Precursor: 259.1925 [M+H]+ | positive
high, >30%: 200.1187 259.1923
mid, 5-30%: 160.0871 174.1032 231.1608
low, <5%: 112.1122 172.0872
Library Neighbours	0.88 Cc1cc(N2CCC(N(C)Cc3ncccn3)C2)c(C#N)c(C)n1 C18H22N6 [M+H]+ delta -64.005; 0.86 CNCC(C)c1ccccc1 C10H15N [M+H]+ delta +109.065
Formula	C15H22N4
Fragments	231.1608 C13H19N4+, 200.1187 C12H14N3+, 174.1032 C10H12N3+
Smiles	CCN(C)C1CCN(c2cc(C)nc(C)c2C#N)C1
Instrument	Bruker timsTOF Pro 2
Collision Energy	20 eV
Ccs	162.6
